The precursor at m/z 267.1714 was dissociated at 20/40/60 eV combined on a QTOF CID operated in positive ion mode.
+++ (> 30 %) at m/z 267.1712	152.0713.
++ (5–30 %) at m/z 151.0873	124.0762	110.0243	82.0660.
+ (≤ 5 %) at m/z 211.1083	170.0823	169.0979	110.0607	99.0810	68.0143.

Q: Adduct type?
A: [M+H]+
Q: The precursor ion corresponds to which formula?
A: C14H23N2O3+
Q: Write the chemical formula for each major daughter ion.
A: 152.0713 C8H10NO2+; 151.0873 C8H11N2O+; 124.0762 C7H10NO+; 110.0243 C5H4NO2+; 82.0660 C5H8N+
Q: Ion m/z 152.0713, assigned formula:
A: C8H10NO2+
Q: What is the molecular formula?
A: C14H22N2O3
Q: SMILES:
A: Cc1oc(C(C)C)nc1C(=O)NC1COCC1(C)C
